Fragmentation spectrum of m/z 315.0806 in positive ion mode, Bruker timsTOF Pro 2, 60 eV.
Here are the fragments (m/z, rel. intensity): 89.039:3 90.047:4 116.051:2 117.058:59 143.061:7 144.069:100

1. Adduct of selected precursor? [M+H]+
2. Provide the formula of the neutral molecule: C16H14N2O3S
3. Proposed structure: COc1cccc(S(=O)(=O)Nc2cccc3cccnc23)c1
4. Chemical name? 3-methoxy-N-(quinolin-8-yl)benzene-1-sulfonamide
